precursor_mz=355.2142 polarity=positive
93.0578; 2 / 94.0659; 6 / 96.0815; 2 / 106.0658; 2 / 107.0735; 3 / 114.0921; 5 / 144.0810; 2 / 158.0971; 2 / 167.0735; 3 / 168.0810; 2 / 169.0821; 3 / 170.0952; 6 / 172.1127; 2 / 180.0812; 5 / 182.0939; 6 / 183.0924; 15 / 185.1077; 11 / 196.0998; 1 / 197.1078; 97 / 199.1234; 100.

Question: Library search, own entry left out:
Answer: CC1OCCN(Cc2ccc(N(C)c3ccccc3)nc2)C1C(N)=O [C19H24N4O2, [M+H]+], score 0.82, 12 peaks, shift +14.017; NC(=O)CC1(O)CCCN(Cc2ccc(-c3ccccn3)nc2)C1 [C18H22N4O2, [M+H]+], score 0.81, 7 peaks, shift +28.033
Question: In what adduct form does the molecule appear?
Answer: [M+H]+
Question: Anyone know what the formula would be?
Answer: C20H26N4O2
Question: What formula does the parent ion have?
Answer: C20H27N4O2+
Question: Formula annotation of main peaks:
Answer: 199.1234 C13H15N2+; 197.1078 C13H13N2+; 185.1077 C12H13N2+; 183.0924 C12H11N2+; 94.0659 C6H8N+
Question: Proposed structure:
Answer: COCC1(C(N)=O)CCCN1Cc1ccc(N(C)c2ccccc2)nc1
Question: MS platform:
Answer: Bruker timsTOF Pro 2
Question: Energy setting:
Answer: 40 eV
Question: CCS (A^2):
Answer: 191.0
